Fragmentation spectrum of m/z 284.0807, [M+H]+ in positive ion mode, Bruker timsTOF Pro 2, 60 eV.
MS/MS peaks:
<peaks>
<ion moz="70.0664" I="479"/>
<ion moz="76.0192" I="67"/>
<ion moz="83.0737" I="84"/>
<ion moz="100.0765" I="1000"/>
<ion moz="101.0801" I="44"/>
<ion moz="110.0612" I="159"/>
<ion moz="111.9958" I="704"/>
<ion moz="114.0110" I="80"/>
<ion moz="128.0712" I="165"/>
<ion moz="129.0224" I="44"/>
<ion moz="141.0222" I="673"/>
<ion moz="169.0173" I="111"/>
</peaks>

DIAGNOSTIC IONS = 70.0664 = pyrrolinium (proline/pyrrolidine immonium)
FORMULA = C12H14ClN3O3
GROUPS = carboxylic acid; amide; tertiary amine; pyridine; pyrrolidine; aryl chloride
SMILES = O=C(CN1CCCC1C(=O)O)Nc1ccc(Cl)cn1
